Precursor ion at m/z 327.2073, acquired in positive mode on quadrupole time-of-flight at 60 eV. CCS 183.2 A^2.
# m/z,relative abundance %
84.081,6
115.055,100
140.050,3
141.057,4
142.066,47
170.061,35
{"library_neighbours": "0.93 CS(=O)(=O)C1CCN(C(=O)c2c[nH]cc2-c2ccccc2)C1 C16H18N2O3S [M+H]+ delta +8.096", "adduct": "[M+H]+", "formula": "C20H26N2O2", "precursor_ion": "C20H27N2O2+", "smiles": "CC(C)COC1CCN(C(=O)c2c[nH]cc2-c2ccccc2)CC1"}
